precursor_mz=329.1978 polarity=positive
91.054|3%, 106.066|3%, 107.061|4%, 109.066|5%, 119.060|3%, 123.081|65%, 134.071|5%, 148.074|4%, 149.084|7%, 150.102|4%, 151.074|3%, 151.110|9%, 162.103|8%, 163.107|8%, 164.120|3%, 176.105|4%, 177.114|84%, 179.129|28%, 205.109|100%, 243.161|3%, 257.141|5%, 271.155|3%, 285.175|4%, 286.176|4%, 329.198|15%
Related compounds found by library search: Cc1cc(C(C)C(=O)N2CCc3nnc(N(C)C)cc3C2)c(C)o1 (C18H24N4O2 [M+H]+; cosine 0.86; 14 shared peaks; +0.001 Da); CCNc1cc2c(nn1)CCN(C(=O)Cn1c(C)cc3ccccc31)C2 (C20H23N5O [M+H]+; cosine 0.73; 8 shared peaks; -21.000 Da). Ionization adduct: [M+H]+. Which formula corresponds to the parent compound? C18H24N4O2. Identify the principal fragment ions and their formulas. 257.141 C14H17N4O+; 205.109 C10H13N4O+; 179.129 C9H15N4+; 177.114 C9H13N4+; 162.103 C9H12N3+; 149.084 C7H9N4+; 134.071 C7H8N3+; 123.081 C8H11O+. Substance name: 2-(2,5-dimethylfuran-3-yl)-1-[3-(ethylamino)-5H,6H,7H,8H-pyrido[4,3-c]pyridazin-6-yl]propan-1-one. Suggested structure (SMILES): CCNc1cc2c(nn1)CCN(C(=O)C(C)c1cc(C)oc1C)C2. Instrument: Bruker timsTOF Pro 2. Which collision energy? 40 eV. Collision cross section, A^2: 176.7.
